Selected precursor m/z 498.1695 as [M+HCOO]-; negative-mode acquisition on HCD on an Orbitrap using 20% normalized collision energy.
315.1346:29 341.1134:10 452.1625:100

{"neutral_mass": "453.1713", "formula": "C25H20FN7O", "fragments": "452.1625 C25H19FN7O-", "groups": "aniline nitrogen, urea, benzene ring, pyrazole, pyrimidine, aryl fluoride", "name": "SP-96", "smiles": "c12cc(-c3cnn(C)c3)ccc1c(Nc1cccc(NC(=O)Nc3cccc(F)c3)c1)ncn2"}
